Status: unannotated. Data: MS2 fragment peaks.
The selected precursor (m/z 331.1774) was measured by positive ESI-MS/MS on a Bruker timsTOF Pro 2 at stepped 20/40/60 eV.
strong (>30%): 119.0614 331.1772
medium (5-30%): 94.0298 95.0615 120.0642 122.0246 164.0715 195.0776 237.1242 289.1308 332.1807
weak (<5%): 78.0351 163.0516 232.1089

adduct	[M+H]+
neutral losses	C3H6 (propene) to 289.1308
formula	C17H22N4O3
groups	amide, methoxy, pyridine, pyrrolidine, imidazole
name	4-[(4R)-2-(1H-imidazol-2-yl)-4-methoxypyrrolidine-1-carbonyl]-2-(propan-2-yloxy)pyridine
smiles	COC1CC(c2ncc[nH]2)N(C(=O)c2ccnc(OC(C)C)c2)C1
